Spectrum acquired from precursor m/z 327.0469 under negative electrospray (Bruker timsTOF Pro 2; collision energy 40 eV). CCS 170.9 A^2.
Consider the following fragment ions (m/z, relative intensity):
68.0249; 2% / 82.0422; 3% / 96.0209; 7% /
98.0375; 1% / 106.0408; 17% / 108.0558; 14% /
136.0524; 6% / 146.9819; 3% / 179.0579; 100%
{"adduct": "[M-H]-", "formula": "C13H11ClF2N4O2", "groups": "amide, benzene ring, aryl fluoride, aryl chloride", "smiles": "O=C(NC1CCOC1c1ncn[nH]1)c1cc(F)c(F)cc1Cl"}
